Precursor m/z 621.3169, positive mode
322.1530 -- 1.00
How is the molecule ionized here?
[2M+Na]+
Enter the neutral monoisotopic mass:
299.1634
Based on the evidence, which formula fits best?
C17H21N3O2
Ion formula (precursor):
C34H42N6NaO4+
Give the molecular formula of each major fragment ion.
322.1530 C17H21N3NaO2+
MS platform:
Bruker timsTOF Pro 2
Which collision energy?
20/40/60 eV combined
Collision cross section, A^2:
236.1
